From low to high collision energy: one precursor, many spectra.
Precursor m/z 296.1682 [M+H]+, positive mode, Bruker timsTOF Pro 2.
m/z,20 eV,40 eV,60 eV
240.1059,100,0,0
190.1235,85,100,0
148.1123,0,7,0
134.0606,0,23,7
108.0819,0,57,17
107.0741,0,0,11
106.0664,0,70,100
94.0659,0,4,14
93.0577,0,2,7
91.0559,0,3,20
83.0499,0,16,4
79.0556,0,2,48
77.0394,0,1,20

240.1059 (C12H18NO2S+) rules the low-energy spectrum, and 106.0664 (C7H8N+) rules the high-energy one.
Question: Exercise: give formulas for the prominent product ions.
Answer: 240.1059 C12H18NO2S+, 190.1235 C12H16NO+, 134.0606 C8H8NO+, 108.0819 C7H10N+, 107.0741 C7H9N+, 106.0664 C7H8N+, 94.0659 C6H8N+, 91.0559 C4H11S+
Question: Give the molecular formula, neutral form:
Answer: C16H25NO2S
Question: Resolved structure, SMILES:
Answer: CC(C)CC(=O)Nc1cccc(CS(=O)C(C)(C)C)c1
Question: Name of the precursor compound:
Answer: 3-methyl-N-{3-[(2-methylpropane-2-sulfinyl)methyl]phenyl}butanamide
